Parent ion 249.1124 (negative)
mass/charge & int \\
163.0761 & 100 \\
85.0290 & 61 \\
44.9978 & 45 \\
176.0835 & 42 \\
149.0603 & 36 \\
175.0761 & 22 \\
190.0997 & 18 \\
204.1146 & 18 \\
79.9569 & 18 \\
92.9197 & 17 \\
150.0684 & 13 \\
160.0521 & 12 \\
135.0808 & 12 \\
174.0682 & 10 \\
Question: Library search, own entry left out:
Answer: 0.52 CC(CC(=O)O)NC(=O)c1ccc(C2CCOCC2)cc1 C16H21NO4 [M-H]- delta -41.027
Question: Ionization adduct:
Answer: [M-H]-
Question: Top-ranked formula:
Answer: C14H18O4
Question: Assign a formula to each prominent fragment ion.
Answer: 176.0835 C11H12O2-, 163.0761 C10H11O2-, 149.0603 C9H9O2-, 85.0290 C4H5O2-, 44.9978 CHO2-
Question: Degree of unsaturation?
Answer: 6
Question: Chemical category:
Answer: 1-benzopyrans
Question: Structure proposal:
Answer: Cc1c(C)c2c(c(C)c1O)CCC(C)(C(=O)O)O2
Question: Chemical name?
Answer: Trolox
Question: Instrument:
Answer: Orbitrap ID-X
Question: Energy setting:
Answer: NCE 60
